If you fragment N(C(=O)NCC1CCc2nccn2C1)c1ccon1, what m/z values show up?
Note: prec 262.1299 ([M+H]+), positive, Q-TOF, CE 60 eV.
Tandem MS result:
- 178.098=0.251 C9H12N3O+
- 135.092=0.098 C8H11N2+
- 121.076=1.000 C7H9N2+
- 119.061=0.134 C7H7N2+
- 107.061=0.138 C6H7N2+
- 95.060=0.110 C5H7N2+
- 82.052=0.211 C4H6N2+
- 81.045=0.225 C4H5N2+
